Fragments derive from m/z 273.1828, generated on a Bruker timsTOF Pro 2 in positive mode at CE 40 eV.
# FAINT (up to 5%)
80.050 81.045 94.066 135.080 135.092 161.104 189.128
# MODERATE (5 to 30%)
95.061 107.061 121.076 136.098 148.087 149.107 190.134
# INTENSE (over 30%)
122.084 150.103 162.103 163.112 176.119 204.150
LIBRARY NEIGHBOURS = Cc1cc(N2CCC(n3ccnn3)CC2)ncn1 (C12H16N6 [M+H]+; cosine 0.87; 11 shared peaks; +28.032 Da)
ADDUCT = [M+H]+
NEUTRAL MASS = 272.1749
FORMULA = C14H20N6
FRAGMENTS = 204.150 C12H18N3+; 162.103 C9H12N3+; 150.103 C8H12N3+
RDBE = 8
GROUPS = piperidine, pyrimidine
SMILES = CC(C)c1nccc(N2CCC(n3ccnn3)CC2)n1
